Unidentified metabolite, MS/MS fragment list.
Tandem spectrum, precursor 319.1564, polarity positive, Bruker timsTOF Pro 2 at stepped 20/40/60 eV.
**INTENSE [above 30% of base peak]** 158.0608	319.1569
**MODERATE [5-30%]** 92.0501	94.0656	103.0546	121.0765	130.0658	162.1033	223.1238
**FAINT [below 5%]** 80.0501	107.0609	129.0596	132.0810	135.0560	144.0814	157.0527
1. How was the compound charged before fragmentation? [M+H]+
2. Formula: C19H18N4O
3. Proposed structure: Cc1ccc2cc(C(=O)N(CCC#N)Cc3cccnc3)[nH]c2c1
